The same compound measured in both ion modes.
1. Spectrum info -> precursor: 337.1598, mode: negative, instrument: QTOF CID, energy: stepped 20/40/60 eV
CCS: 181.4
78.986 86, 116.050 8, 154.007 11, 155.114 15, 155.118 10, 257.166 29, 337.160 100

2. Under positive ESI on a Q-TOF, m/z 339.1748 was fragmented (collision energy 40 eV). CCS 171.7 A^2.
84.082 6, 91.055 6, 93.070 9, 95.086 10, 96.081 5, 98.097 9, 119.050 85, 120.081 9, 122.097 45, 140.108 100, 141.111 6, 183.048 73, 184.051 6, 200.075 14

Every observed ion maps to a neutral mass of 338.1671 from 337.1598 as [M-H]-; 338.1675 from 339.1748 as [M+H]+.
Identify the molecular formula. C17H26N2O3S. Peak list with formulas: from the [M+H]+ precursor, 200.075 C9H14NO2S+; 183.048 C9H11O2S+; 140.108 C8H14NO+; 122.097 C8H12N+; 119.050 C8H7O+. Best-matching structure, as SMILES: CS(=O)(=O)Cc1ccccc1CNC(=O)CCC1CCNCC1.
